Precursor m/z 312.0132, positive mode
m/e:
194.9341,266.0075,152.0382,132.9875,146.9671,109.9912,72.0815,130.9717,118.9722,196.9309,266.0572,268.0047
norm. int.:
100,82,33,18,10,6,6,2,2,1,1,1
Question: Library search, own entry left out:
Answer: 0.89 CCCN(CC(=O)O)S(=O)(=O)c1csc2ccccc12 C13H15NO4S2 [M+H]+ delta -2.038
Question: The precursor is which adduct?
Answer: [M+H]+
Question: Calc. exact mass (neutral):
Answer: 311.0053
Question: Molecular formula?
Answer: C10H14ClNO4S2
Question: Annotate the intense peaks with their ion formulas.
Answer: 266.0075 C9H13ClNO2S2+, 194.9341 C5H4ClO2S2+, 152.0382 C4H10NO3S+, 132.9875 C5H6ClS+, 109.9912 CH4NO3S+
Question: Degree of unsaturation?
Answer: 4
Question: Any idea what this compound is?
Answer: 2-(N-propyl-5-chloro-4-methylthiophene-2-sulfonamido)acetic acid
Question: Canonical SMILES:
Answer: CCCN(CC(=O)O)S(=O)(=O)c1cc(C)c(Cl)s1
Question: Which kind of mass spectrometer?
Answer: Bruker timsTOF Pro 2
Question: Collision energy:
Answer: 20 eV
